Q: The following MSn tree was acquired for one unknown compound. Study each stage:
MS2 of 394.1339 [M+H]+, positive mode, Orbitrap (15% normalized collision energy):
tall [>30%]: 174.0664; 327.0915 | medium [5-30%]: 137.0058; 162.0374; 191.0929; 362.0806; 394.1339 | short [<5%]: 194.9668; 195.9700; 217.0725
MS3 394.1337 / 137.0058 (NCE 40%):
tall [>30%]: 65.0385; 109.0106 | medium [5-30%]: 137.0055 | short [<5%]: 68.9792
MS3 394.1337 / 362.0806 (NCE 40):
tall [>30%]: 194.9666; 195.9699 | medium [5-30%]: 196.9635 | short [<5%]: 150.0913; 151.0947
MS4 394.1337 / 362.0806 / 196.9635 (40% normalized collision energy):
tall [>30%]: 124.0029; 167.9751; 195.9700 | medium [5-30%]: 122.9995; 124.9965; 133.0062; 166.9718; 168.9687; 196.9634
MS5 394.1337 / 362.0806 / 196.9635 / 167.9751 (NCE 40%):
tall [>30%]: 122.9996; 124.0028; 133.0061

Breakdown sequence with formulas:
C20H20N5O2S+, minus C13H15N5O gives C7H5OS+
C20H20N5O2S+, minus CH6N gives C19H14N4O2S+
Formula	C20H19N5O2S
Smiles	o1nc(-c2ccccn2)nc1CCNC(=O)CC(c1ccsc1)n1cccc1
